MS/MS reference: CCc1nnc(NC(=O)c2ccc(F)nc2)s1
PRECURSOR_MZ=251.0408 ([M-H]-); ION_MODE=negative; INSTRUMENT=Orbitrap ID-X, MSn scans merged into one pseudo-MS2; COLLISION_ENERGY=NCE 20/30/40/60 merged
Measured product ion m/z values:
41.9983 103 CNO-
50.0035 83
74.0035 34 C5N-
76.0192 216 C5H2N-
96.0255 301 C5H3FN-
101.0145 42 C6HN2-
121.0207 48 C6H2FN2-
164.0264 999
251.0402 314 C10H8FN4OS-
